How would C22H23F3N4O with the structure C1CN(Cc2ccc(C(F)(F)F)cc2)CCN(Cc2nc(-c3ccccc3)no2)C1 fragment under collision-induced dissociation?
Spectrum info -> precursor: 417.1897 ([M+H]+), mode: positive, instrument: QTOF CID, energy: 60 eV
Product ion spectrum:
#1 70.0653|4%
#2 72.0805|2%
#3 82.0652|8%
#4 84.0809|12%
#5 97.0760|3%
#6 109.0455|3%
#7 111.0917|2%
#8 153.0514|2%
#9 159.0424|100%
#10 173.0582|3%
#11 200.0689|3%
#12 202.0843|7%
#13 214.0848|4%
#14 226.0840|2%
#15 228.0997|4%
